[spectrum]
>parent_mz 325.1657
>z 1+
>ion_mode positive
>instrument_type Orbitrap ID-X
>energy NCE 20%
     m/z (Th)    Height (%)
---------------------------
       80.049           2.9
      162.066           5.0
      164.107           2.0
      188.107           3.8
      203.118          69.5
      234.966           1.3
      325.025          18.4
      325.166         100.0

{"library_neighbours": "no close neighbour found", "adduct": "[M+H]+", "neutral_mass": "324.1586", "formula": "C18H20N4O2", "fragments": "203.118 C12H15N2O+; 188.107 C12H14NO+; 162.066 C8H8N3O+", "smiles": "C1COCCN1c1ccc(C(C)=NNC(=O)c2cccnc2)cc1"}
